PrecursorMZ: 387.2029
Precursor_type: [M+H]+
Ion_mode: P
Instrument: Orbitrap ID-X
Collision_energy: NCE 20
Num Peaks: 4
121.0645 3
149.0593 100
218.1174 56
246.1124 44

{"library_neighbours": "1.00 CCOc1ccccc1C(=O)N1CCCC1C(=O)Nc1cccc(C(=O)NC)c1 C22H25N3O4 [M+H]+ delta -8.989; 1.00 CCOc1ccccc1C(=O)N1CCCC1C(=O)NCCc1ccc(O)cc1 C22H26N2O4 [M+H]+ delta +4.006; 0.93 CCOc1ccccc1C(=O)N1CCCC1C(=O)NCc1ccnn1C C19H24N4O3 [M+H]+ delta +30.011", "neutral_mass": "386.1954", "formula": "C20H26N4O4", "precursor_ion": "C20H27N4O4+", "groups": "amide; methoxy; benzene ring; pyrrolidine; pyrazole", "smiles": "CCOc1ccccc1C(=O)N1CCCC1C(=O)Nc1cnn(CCOC)c1"}
